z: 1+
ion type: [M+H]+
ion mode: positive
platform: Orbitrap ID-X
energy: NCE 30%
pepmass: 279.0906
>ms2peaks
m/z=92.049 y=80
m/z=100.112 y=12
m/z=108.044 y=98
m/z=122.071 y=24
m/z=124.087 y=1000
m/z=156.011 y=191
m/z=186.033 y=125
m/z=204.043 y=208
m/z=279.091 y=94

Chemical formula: C12H14N4O2S. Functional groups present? aniline nitrogen, sulfonamide, benzene ring, pyrimidine. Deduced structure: Cc1cc(NS(=O)(=O)c2ccc(N)cc2)nc(C)n1. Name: Sulfisomidine.
